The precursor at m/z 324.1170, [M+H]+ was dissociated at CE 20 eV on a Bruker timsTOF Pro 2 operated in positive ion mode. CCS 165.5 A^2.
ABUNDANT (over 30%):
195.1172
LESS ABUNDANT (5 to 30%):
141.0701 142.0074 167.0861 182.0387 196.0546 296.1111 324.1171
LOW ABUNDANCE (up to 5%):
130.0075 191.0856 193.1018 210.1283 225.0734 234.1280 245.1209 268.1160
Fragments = 195.1172 C15H15+; 182.0387 C7H8N3OS+; 141.0701 C11H9+
Formula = C18H17N3OS
Smiles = O=C(c1csnn1)N1CCCC1Cc1cccc2ccccc12
